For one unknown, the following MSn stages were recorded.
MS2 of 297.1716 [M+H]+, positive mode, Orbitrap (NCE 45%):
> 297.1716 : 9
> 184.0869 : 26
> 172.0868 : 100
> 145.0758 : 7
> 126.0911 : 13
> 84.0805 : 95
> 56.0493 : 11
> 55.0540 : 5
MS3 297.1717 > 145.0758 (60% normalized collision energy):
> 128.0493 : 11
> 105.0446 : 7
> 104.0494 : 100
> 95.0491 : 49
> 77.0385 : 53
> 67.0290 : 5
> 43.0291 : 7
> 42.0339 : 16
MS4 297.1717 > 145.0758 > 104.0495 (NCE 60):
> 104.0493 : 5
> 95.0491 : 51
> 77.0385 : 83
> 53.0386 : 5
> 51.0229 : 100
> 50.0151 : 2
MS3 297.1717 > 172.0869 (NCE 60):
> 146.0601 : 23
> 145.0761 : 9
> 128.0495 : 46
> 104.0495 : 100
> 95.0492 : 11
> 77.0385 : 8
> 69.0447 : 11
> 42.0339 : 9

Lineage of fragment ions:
C17H21N4O+ -(C8H12N2O)-> C9H9N2+ -(C2H3N)-> C7H6N+
C17H21N4O+ -(C7H11NO)-> C10H10N3+
What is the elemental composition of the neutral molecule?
C17H20N4O
Structure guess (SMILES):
CC(=O)N1CCC(Nc2cc(-c3ccccc3)ncn2)CC1
